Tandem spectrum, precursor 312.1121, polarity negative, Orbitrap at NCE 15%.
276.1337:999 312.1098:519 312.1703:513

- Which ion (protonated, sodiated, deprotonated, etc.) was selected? [M+Cl]-
- Proposed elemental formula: C14H19N3O3
- Index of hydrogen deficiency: 7
- Can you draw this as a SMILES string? NC(=O)C1(NC(=O)c2cc(C3CC3)no2)CCCCC1
